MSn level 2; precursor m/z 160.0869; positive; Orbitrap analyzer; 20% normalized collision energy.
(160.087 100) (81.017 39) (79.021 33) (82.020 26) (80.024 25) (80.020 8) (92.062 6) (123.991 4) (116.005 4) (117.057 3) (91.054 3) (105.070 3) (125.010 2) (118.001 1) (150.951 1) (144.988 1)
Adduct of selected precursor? [M+H-2H2O]+. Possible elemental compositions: C9H13N3O2 (-0.1 ppm). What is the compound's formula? C9H13N3O2. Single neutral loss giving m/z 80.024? C6H8. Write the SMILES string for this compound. O=C(O)c1cn(C2CCCCC2)nn1.
